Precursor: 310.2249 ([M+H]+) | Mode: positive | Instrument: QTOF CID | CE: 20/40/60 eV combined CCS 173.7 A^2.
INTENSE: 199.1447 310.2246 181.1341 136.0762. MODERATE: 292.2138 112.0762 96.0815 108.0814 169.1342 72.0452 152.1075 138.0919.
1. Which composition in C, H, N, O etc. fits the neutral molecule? C15H27N5O2
2. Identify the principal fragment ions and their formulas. 292.2138 C15H26N5O+; 199.1447 C10H19N2O2+; 181.1341 C10H17N2O+; 169.1342 C9H17N2O+; 136.0762 C8H10NO+; 112.0762 C6H10NO+; 108.0814 C7H10N+; 96.0815 C6H10N+
3. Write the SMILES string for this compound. CC(C)n1ncnc1CN1CCCC(O)(CC(=O)N(C)C)C1
